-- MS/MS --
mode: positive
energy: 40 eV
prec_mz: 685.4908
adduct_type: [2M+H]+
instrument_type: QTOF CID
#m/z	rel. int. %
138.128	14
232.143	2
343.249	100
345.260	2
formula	C20H30N4O
smiles	CN1CCC(Nc2ccc3c(c2)CN(CC(N)=O)CC3)C2CCCC21
